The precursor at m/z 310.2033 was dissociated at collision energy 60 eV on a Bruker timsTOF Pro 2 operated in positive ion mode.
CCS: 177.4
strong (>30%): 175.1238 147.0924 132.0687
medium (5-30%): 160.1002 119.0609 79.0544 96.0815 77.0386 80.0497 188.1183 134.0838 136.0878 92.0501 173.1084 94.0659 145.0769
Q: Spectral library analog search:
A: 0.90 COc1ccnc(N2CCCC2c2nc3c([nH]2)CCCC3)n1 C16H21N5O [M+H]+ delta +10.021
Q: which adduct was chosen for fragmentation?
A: [M+H]+
Q: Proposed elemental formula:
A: C18H23N5
Q: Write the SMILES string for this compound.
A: c1cc(N2CCCC2c2nc3c([nH]2)CCCC3)nc(C2CC2)n1
